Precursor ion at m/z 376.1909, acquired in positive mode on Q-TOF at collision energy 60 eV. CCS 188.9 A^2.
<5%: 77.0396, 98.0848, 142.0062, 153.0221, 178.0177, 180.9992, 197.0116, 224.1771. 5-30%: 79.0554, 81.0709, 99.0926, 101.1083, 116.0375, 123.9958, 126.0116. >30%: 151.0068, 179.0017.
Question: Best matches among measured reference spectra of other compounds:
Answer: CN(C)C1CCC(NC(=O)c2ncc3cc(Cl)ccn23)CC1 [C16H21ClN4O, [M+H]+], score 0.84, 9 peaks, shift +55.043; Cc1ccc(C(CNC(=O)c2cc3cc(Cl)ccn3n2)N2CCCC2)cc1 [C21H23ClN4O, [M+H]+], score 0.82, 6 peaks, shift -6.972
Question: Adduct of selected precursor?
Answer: [M+H]+
Question: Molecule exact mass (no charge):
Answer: 375.1826
Question: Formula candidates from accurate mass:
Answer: C14H23F2N7O3 (+1.5 ppm), C19H26ClN5O (+2.8 ppm), C18H30ClNO5 (+6.3 ppm); 65 CHNOPSFCl formulas within 10 ppm
Question: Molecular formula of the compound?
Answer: C19H26ClN5O
Question: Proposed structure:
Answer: CN1CCN(C2CCC(NC(=O)c3ncc4cc(Cl)ccn34)CC2)CC1
